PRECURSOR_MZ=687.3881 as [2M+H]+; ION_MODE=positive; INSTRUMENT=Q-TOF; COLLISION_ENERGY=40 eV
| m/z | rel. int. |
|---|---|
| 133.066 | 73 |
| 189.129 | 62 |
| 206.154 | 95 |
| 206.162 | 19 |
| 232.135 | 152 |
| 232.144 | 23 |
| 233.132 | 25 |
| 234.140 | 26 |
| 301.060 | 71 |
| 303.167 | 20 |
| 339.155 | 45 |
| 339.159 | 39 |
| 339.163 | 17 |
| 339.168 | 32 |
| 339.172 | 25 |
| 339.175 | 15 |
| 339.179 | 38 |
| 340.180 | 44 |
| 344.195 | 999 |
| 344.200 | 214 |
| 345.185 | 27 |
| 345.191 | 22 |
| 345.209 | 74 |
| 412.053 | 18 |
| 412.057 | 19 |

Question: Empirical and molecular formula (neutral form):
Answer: C19H25N3O3
Question: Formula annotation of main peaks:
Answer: 344.195 C19H26N3O3+, 232.135 C14H18NO2+, 206.154 C13H20NO+
Question: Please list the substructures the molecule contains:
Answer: phenol; urea; benzene ring; piperidine
Question: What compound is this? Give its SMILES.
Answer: Cc1cc(CNC(=O)N2CCC(CCc3ccc(O)cc3)CC2)on1
Question: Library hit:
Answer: 4-[2-(4-hydroxyphenyl)ethyl]-N-[(3-methyl-1,2-oxazol-5-yl)methyl]piperidine-1-carboxamide
